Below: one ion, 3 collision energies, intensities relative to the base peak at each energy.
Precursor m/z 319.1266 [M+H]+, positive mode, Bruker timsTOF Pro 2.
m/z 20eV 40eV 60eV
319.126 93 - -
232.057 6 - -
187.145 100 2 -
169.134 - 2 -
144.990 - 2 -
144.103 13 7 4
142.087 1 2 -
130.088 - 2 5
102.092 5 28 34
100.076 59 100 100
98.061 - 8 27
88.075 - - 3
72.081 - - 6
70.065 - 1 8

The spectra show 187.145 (C9H19N2O2+) as the strongest signal at low energy, with 100.076 (C5H10NO+) taking its place at high energy.
Assigned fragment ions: 187.145 C9H19N2O2+, 144.103 C7H14NO2+, 102.092 C5H12NO+, 100.076 C5H10NO+, 98.061 C5H8NO+
Neutral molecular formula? C12H22N4O2S2
Structure, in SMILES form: CSc1nnc(CN(C)CC(O)CN2CCOCC2)s1
